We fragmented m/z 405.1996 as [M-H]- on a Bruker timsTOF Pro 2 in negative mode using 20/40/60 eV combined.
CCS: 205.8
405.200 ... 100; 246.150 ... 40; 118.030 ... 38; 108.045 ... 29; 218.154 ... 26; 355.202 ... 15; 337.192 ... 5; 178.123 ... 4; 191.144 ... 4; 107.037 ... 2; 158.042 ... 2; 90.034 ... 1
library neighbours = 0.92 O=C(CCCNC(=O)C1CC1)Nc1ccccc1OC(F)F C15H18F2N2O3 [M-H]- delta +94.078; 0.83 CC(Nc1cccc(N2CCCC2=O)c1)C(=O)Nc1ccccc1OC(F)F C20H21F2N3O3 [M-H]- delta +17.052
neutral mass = 406.2068
formula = C22H28F2N2O3
groups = amide; benzene ring
smiles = c1ccc(OC(F)F)c(NC(=O)CCCNC(=O)C23CC4CC(CC(C4)C2)C3)c1
